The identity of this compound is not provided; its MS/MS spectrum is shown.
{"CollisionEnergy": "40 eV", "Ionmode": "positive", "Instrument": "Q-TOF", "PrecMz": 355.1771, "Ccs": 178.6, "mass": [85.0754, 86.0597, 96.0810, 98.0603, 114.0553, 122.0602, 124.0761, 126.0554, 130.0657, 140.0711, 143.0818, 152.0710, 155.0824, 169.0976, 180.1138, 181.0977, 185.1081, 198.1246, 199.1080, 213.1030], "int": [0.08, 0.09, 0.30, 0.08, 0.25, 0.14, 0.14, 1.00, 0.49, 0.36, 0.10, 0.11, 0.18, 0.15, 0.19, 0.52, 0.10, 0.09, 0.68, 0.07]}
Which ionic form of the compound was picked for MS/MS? [M+H]+. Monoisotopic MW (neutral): 354.1692. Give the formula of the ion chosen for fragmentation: C19H23N4O3+. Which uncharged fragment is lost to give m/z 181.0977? C10H10N2O. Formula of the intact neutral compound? C19H22N4O3. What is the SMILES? C(C#N)c1ccccc1CC(=O)N1CC(N2CC(C(=O)NC)CC2=O)C1.
